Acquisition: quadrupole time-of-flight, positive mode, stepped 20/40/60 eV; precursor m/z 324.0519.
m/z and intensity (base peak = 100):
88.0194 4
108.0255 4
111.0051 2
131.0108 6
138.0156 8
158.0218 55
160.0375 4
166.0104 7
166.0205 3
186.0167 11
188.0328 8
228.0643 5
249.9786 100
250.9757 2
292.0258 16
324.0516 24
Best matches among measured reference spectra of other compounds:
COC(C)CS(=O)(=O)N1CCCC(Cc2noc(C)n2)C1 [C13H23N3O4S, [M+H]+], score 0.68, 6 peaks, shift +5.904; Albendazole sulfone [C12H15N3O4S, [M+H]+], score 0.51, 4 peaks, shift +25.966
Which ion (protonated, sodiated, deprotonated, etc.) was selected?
[M+H-H2O]+
Monoisotopic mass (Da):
341.0545
Formula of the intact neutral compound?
C12H14F3NO5S
Parent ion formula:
C12H13F3NO4S+
Q: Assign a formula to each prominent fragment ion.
292.0258 C11H9F3NO3S+; 249.9786 C8H3F3NO3S+; 158.0218 C7H3F3N+
Write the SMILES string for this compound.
COC(C)CS(=O)(=O)Nc1ccc(C(=O)O)c(C(F)(F)F)c1
What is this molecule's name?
4-(2-methoxypropanesulfonamido)-2-(trifluoromethyl)benzoic acid
